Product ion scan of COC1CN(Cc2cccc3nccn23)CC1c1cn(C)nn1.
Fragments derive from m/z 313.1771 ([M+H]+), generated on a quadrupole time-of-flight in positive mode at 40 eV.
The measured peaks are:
+++ [> 30 %]	119.061 [C7H7N2+]; 131.061 [C8H7N2+]
++ [5–30 %]	94.065 [C6H8N+]; 124.075; 126.092; 135.092; 136.099; 195.125 [C9H15N4O+]
+ [≤ 5 %]	80.050 [C5H6N+]; 104.050; 107.061 [C6H7N2+]; 108.081; 109.076; 111.068; 122.084 [C7H10N2+]; 137.071 [C7H9N2O+]
Ion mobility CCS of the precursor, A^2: 172.1
